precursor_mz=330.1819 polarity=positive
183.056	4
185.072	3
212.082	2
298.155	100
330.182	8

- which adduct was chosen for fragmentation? [M+H]+
- Formula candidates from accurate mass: C10H25ClFN7O2 (+1.2 ppm), C18H23N3O3 (+2.1 ppm), C17H28ClNO3 (-3.5 ppm), C15H24F5NO (-9.7 ppm); 35 CHNOPSFCl formulas within 10 ppm
- Neutral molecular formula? C18H23N3O3
- Assign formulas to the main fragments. 298.155 C17H20N3O2+; 185.072 C11H9N2O+; 183.056 C11H7N2O+
- Neutral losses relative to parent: CH4O (methanol) to 298.155
- 2D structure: CCOC1(C)CN(C(=O)c2cnn(-c3ccccc3)c2COC)C1
- Which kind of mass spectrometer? Bruker timsTOF Pro 2
- CE: 20 eV
- Collision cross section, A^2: 181.8
